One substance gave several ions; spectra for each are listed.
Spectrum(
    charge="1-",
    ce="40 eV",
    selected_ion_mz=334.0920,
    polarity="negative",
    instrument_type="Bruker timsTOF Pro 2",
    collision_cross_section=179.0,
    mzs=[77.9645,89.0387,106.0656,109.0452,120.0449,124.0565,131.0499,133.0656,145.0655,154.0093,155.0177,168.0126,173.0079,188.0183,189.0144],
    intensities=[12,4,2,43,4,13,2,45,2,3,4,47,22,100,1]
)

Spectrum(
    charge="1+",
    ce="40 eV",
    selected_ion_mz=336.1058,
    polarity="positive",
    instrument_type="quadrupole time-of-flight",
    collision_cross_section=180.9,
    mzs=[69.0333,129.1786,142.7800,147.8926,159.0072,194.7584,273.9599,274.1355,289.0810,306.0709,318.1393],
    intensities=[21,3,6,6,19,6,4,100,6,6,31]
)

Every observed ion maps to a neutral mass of 335.0993 from 334.0920 as [M-H]-; 335.0985 from 336.1058 as [M+H]+.
{"formula": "C17H18FNO3S", "fragments": "from the [M-H]- precursor, 188.0183 C7H7FNO2S-; 173.0079 C7H6FO2S-; 168.0126 C7H6NO2S-; 133.0656 C9H9O-; 109.0452 C7H6F-", "smiles": "Cc1ccc(S(=O)(=O)NCC2CCOc3ccccc32)c(F)c1"}
